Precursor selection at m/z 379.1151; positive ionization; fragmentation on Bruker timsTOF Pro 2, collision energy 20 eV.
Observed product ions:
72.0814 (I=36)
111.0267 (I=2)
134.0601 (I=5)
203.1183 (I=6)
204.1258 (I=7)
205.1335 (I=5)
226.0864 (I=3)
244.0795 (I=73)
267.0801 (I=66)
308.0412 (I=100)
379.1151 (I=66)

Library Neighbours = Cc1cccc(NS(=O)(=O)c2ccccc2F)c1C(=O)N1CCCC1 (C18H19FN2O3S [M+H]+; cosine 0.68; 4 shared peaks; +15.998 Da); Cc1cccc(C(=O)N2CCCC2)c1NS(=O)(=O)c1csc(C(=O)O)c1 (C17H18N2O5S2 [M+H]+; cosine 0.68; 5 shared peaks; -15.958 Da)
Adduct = [M+H]+
Candidate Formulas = C18H22N2O3S2 (+1.7 ppm), C15H20F6O2S (-2.6 ppm), C14H23Cl2F3N2O2 (-2.8 ppm); 151 CHNOPSFCl formulas within 10 ppm
Formula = C18H22N2O3S2
Neutral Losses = C4H9N (pyrrolidine) to 308.0412
Smiles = O=C(c1c(C)cccc1NS(=O)(=O)c1ccc(CC)s1)N1CCCC1
